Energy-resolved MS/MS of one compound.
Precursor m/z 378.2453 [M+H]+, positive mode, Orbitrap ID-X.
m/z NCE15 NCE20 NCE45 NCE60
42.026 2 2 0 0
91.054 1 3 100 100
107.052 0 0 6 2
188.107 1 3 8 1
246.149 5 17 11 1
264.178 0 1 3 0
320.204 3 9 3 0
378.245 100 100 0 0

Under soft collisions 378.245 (C21H36NO3Si+) leads; under hard collisions 91.054 (C7H7+) leads.
Assign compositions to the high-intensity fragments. 246.149 C15H20NO2+; 91.054 C7H7+. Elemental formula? C21H35NO3Si. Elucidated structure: CC1(C)OC2CN(Cc3ccccc3)C(CO[Si](C)(C)C(C)(C)C)C2O1.
